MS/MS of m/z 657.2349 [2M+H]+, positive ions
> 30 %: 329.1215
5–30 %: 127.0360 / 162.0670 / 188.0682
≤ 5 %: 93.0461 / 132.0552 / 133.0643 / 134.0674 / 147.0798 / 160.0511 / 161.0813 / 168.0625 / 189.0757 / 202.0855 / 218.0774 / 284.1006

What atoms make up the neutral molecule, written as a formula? C17H14F2N4O. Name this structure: N-[(1R,2S)-2-(2,6-difluorophenyl)cyclopropyl]-3-methyl-[1,2,4]triazolo[4,3-a]pyridine-6-carboxamide. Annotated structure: Cc1nnc2ccc(C(=O)NC3CC3c3c(F)cccc3F)cn12. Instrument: Bruker timsTOF Pro 2. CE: 60 eV. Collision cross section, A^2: 278.8.
